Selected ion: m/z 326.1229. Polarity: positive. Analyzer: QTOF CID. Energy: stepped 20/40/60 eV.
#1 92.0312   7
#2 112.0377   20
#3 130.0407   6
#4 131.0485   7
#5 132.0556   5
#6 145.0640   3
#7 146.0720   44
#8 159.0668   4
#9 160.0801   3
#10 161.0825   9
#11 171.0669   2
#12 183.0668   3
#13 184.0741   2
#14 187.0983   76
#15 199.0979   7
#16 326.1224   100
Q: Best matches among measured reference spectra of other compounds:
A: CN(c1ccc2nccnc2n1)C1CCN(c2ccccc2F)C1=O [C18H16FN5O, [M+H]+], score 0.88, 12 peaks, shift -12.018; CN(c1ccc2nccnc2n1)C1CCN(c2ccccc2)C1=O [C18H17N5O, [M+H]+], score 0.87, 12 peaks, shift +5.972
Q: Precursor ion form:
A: [M+H]+
Q: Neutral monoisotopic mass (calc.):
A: 325.1150
Q: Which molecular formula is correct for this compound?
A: C14H14F3N5O
Q: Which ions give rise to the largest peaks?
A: 199.0979 C11H11N4+, 187.0983 C10H11N4+, 161.0825 C8H9N4+, 112.0377 C3H5F3N+, 92.0312 C3H4F2N+
Q: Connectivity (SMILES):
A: CN(c1ccc2nccnc2n1)C1CCN(CC(F)(F)F)C1=O
